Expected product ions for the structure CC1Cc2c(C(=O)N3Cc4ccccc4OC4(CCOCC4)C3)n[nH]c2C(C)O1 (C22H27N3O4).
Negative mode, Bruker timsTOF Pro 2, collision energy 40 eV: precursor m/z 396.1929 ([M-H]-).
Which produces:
107.061[31] = C6H7N2-, 151.088[10] = C8H11N2O-,
216.114[21] = C12H14N3O-, 246.125[96] = C13H16N3O2-,
260.141[13] = C14H18N3O2-, 290.152[100] = C15H20N3O3-
